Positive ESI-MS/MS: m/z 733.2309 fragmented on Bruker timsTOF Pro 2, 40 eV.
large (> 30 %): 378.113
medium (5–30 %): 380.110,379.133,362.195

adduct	[2M+Na]+
formula	C15H21N3O5S
precursor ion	C30H42N6NaO10S2+
